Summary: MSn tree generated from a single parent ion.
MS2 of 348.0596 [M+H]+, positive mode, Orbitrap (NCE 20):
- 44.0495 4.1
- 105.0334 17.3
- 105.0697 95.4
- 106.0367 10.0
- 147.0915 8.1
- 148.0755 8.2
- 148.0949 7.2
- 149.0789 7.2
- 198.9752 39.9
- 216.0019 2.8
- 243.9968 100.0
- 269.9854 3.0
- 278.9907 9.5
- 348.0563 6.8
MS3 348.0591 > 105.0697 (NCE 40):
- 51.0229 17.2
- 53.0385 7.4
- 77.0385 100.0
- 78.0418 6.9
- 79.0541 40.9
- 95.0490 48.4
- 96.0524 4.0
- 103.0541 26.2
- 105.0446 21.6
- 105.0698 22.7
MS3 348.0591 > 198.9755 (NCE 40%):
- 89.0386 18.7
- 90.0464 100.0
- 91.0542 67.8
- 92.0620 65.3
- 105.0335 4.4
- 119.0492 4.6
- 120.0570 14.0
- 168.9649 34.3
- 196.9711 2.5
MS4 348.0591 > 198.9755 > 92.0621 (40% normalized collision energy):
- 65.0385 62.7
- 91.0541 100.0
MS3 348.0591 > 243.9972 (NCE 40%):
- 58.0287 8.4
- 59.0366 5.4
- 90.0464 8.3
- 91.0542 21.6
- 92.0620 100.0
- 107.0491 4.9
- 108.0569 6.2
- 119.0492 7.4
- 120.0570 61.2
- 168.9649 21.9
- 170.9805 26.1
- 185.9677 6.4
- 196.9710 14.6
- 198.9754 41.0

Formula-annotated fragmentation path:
C17H19BrNO2+ -(C9H10BrNO2)-> C8H9+
C17H19BrNO2+ -(C9H11NO)-> C8H8BrO+ -(CBrO)-> C7H8+
C17H19BrNO2+ -(C8H8)-> C9H11BrNO2+
1. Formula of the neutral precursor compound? C17H18BrNO2
2. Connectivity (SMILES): C(=O)(COc1ccc(C)cc1Br)NC(C)c1ccccc1
